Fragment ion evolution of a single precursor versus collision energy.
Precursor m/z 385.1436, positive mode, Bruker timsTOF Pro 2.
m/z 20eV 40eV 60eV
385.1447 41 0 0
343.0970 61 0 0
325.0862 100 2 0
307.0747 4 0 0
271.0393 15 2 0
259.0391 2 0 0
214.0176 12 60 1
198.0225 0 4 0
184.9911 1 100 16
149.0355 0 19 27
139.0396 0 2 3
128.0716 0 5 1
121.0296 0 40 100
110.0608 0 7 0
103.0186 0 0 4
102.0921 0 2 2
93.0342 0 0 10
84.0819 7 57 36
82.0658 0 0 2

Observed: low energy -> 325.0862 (C14H17N2O5S+) base peak; high energy -> 121.0296 (C7H5O2+) base peak.
ADDUCT: [M+H]+
FRAGMENTS: 343.0970 C14H19N2O6S+; 325.0862 C14H17N2O5S+; 271.0393 C10H11N2O5S+; 214.0176 C8H8NO4S+; 184.9911 C7H5O4S+; 121.0296 C7H5O2+; 93.0342 C6H5O+; 84.0819 C5H10N+
FORMULA: C17H24N2O6S
SMILES: CC(C)OC1CCN(C(=O)CNS(=O)(=O)c2ccc(C(=O)O)cc2)CC1
